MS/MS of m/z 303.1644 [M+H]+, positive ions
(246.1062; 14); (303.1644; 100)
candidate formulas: C11H25F2N2O3P (+0.1 ppm), C16H22N4S (+2.0 ppm), C14H24FN2O2P (+3.9 ppm), C15H27ClN2S (-4.1 ppm); 9 CHNOPSFCl formulas within 5 ppm
formula: C16H22N4S
smiles: CN1CCN(c2ncnc3sc4c(c23)CCCCC4)CC1
instrument: Orbitrap ID-X
collision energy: NCE 20%
